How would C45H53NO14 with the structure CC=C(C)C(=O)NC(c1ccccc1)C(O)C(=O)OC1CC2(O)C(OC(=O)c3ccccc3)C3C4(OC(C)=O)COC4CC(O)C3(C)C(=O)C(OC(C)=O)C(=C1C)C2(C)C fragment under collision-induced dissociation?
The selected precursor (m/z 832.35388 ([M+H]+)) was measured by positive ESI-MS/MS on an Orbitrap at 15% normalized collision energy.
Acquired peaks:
30-100%: 264.12363 [C14H18NO4+]
5-30%: 83.04894 [C5H7O+] 105.03332 [C7H5O+] 218.11791 [C13H16NO2+] 246.11282 [C14H16NO3+] 281.15479 309.14966 [C20H21O3+] 327.15997 [C20H23O4+]
